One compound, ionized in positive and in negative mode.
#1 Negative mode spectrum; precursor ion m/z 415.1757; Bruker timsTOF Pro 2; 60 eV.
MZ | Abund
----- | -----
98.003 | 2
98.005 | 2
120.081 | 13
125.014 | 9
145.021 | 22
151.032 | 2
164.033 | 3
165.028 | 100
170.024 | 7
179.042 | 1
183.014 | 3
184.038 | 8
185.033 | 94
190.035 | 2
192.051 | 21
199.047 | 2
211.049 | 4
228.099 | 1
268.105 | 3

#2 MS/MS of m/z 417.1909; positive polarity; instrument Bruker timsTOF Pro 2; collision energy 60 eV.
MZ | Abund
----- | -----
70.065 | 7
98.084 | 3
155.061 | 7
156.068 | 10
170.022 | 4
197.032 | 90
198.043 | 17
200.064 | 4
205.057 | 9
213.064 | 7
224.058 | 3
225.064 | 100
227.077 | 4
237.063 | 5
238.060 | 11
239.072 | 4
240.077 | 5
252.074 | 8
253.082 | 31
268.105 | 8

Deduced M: 416.1830 from 415.1757 as [M-H]-; 416.1836 from 417.1909 as [M+H]+.
FORMULA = C22H23F3N4O
FRAGMENTS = from the [M-H]- precursor, 192.051 C10H6F2N2-; 185.033 C8H4F3N2-; 184.038 C9H5F3N-; 145.021 C8H2FN2-; 120.081 C8H10N-
SMILES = Cc1cccc(C)c1NC(=O)CN1CCN(c2ccc(C(F)(F)F)cc2C#N)CC1
NAME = 2-{4-[2-cyano-4-(trifluoromethyl)phenyl]piperazin-1-yl}-N-(2,6-dimethylphenyl)acetamide
